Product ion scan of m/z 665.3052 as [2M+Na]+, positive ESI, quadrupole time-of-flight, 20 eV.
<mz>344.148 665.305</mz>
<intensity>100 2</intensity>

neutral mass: 321.1576
formula: C17H23NO5
fragments: 344.148 C17H23NNaO5+
